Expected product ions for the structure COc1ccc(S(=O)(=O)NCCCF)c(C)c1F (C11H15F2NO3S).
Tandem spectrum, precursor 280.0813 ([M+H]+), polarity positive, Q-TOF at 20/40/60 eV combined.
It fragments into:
(77.039 8) C6H5+ / (83.029 20) / (91.054 8) C7H7+ / (95.029 6) C6H4F+ / (96.038 48) / (105.034 8) C7H5O+ / (109.046 45) / (123.025 4) / (124.033 22) / (139.056 100) / (155.051 40) / (167.062 14) / (203.018 82) C8H8FO3S+
